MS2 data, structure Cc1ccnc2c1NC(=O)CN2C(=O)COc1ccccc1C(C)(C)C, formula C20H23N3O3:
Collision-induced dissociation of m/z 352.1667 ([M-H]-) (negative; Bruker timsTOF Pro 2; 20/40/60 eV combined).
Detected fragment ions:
m/e	Int. %
132.057	17
146.049	4
149.098	34
160.052	7
162.068	14
174.066	3
202.062	100
352.167	56
